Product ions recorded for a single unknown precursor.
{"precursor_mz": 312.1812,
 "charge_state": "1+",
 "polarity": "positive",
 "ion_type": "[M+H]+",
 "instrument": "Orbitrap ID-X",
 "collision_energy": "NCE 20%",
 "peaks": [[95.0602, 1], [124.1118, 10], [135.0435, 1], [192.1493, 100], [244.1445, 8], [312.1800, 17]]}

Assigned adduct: [M+H]+. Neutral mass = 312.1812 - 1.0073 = 311.1739 Da.
Candidate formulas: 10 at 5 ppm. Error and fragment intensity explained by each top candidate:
C12H21F4N5 +2.0 ppm, 9%
C17H21N5O -2.2 ppm, 99%
C9H23ClFN9 -3.1 ppm, 99%
Parsimony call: C17H21N5O (-2.2 ppm, RDBE 10) beats C9H23ClFN9, which covers the fragments equally but needs more heteroatom kinds.
The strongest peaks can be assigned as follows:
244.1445 C14H18N3O+, loss of C3H4N2
192.1493 C11H18N3+, loss of C6H4N2O
124.1118 C8H14N+, loss of C9H8N4O
These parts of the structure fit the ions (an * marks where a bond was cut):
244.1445 *CCN1CCC(COc2cc(C#N)ccn2)CC1
192.1493 *CC1CCN(CCn2cccn2)CC1
124.1118 *CCN1CCC(C*)CC1
Identified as N#Cc1ccnc(OCC2CCN(CCn3cccn3)CC2)c1 (molecular formula C17H21N5O).
